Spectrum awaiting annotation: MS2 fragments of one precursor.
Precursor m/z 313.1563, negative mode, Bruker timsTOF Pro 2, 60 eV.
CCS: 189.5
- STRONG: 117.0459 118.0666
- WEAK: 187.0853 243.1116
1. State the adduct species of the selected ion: [M-H]-
2. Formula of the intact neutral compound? C18H22N2O3
3. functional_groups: amide, alcohol, benzene ring
4. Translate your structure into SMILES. Cc1nc(-c2ccc(NC(=O)C3CCC(O)CC3)cc2)oc1C
